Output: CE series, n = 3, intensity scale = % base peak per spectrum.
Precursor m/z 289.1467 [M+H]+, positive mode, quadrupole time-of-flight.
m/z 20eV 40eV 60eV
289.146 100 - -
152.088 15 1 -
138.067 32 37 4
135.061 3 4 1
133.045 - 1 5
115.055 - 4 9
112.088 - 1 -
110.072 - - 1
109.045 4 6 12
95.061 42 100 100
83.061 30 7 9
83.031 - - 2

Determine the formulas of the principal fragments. 152.088 C9H11FN+; 138.067 C6H8N3O+; 109.045 C7H6F+; 83.061 C4H7N2+
Elemental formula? C15H17FN4O
Resolved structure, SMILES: Cn1cc(CNC(=O)NC2CC2c2ccc(F)cc2)cn1
